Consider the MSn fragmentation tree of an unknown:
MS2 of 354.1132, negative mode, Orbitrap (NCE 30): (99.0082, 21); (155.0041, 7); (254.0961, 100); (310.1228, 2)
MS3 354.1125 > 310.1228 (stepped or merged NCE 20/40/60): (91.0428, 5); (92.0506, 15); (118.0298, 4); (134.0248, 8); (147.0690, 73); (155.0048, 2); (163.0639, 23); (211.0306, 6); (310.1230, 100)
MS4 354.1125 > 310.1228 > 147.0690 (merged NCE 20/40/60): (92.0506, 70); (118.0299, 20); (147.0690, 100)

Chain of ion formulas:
C15H20N3O5S- -(CO2)-> C14H20N3O3S- -(C5H11N2O2S)-> C9H9NO-
Question: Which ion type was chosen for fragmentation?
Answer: [M-H]-
Question: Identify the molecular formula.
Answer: C15H21N3O5S
Question: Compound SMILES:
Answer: CN1CCN(S(=O)(=O)c2ccc(NC(=O)CCC(=O)O)cc2)CC1
